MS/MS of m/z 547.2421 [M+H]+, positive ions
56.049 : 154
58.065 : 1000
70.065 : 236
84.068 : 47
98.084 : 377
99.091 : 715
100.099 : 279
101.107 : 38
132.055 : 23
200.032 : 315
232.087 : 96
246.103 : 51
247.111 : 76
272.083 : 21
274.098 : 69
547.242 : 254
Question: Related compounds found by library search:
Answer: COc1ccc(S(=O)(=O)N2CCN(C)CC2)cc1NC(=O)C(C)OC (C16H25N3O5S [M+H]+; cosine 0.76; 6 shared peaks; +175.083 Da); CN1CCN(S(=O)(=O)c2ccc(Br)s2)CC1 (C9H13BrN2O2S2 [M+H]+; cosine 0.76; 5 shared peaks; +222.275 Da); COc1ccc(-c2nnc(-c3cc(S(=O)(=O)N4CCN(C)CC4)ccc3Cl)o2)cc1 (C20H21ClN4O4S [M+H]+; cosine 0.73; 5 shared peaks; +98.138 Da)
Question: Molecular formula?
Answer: C30H29F3N6O
Question: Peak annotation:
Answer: 200.032 C9H5F3NO+, 100.099 C5H12N2+, 99.091 C5H11N2+, 98.084 C5H10N2+, 58.065 C3H8N+
Question: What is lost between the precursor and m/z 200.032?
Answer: C21H25N5
Question: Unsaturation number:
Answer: 18
Question: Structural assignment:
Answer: CCc1ccc(C(=O)Nc2cc(CN3CCN(C)CC3)cc(C(F)(F)F)c2)cc1C#Cc1cnc2ccnn2c1
Question: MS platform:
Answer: Orbitrap ID-X
Question: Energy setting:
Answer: merged NCE 20/45/60
